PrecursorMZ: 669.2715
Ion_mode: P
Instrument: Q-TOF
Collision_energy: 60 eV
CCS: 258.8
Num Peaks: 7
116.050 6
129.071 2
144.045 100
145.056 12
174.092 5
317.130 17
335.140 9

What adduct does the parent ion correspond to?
[2M+H]+
exact_mass_neutral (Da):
334.1317
Formula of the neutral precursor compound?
C20H18N2O3
Major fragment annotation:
335.140 C20H19N2O3+, 317.130 C20H17N2O2+, 174.092 C11H12NO+, 144.045 C9H6NO+, 116.050 C8H6N+
2D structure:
N#CCc1cccc(C(=O)N2CC(C(=O)O)C(c3ccccc3)C2)c1
What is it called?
rac-(3R,4S)-1-[3-(cyanomethyl)benzoyl]-4-phenylpyrrolidine-3-carboxylic acid
